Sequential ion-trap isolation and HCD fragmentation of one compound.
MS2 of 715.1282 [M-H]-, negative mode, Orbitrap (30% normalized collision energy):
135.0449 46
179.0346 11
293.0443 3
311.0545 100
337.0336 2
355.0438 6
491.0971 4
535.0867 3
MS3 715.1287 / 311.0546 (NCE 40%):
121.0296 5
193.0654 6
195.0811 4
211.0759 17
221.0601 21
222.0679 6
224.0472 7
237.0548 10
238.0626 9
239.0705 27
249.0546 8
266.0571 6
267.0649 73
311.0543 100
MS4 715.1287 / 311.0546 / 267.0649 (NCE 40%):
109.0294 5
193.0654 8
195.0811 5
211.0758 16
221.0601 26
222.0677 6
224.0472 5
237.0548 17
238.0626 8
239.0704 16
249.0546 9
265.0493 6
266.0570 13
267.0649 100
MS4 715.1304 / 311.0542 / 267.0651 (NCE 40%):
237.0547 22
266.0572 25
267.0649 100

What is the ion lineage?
C36H27O16-, minus C19H16O10 gives C17H11O6-, minus CO2 gives C16H11O4-
C36H27O16-, minus C19H16O10 gives C17H11O6-, minus CO2 gives C16H11O4-
Which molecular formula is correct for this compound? C36H28O16. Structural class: Phenylpropanoids and polyketides / 2-arylbenzofuran flavonoids. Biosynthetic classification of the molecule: Shikimates and Phenylpropanoids > Lignans. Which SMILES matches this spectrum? O=C(C=Cc1cc(O)c2oc(-c3ccc(O)c(O)c3)c(C(=O)OC(Cc3ccc(O)c(O)c3)C(=O)O)c2c1)OC(Cc1ccc(O)c(O)c1)C(=O)O. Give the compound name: Schizotenuin A. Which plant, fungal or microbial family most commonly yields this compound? Lamiaceae.
